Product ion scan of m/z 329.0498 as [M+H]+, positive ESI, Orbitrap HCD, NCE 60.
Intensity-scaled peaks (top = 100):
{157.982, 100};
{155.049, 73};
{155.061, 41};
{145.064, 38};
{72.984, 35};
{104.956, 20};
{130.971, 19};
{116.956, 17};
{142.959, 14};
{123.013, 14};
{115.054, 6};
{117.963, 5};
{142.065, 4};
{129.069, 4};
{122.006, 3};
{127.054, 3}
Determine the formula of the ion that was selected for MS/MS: C17H14ClN2OS+
Peak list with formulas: 157.982 C6H5ClNS+, 155.049 C11H7O+, 142.959 C5H2ClNS+, 123.013 C6H5NS+, 116.956 C4H2ClS+
Top-ranked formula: C17H13ClN2OS
Groups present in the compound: amide, benzene ring, thiophene, aryl chloride
SMILES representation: CC(=NNC(=O)c1cccc2ccccc12)c1ccc(Cl)s1
